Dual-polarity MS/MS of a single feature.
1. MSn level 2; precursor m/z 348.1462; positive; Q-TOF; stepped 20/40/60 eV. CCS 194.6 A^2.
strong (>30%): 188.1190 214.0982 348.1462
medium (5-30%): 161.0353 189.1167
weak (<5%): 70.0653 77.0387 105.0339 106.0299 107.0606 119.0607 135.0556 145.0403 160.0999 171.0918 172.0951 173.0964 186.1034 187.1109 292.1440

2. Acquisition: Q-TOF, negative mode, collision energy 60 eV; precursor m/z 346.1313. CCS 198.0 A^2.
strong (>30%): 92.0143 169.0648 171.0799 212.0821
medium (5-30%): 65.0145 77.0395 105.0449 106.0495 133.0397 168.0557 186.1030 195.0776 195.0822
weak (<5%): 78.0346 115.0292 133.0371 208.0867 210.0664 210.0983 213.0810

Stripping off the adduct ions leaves 347.1389 from 348.1462 as [M+H]+, 347.1386 from 346.1313 as [M-H]-.
Which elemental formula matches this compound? C19H17N5O2. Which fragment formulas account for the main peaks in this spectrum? from the [M-H]- precursor, 212.0821 C12H10N3O-, 186.1030 C11H12N3-, 168.0557 C10H6N3-, 133.0397 C7H5N2O-, 65.0145 C3HN2-. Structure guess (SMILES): Cc1nc(-c2ccc(NC(=O)c3cc(-c4ccco4)[nH]n3)cc2)[nH]c1C.
